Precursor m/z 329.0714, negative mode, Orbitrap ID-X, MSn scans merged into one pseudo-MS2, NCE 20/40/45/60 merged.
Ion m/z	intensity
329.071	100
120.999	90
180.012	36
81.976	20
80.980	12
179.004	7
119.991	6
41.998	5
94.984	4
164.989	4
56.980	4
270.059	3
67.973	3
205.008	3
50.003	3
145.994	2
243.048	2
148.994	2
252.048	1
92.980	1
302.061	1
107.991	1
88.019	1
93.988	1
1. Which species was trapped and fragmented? [M-H]-
2. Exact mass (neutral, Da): 330.0787
3. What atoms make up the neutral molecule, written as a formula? C15H14N4O3S
4. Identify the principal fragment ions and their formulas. 180.012 C8H6NO2S-; 164.989 C7H3NO2S-; 120.999 C6H3NS-; 119.991 C6H2NS-; 41.998 CNO-
5. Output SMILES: COC(=O)c1cc2[nH]c(C(=O)N3Cc4cnn(C)c4C3)cc2s1
